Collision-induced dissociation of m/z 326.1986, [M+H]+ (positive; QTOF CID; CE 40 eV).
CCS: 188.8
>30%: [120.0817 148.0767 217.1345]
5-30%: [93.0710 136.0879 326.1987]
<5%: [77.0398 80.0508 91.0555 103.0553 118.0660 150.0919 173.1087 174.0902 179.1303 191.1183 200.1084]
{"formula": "C18H23N5O", "smiles": "CCc1ccc(C(=O)N2CCN(c3ccnc(C)n3)CC2)c(C)n1", "name": "4-[4-(6-ethyl-2-methylpyridine-3-carbonyl)piperazin-1-yl]-2-methylpyrimidine"}
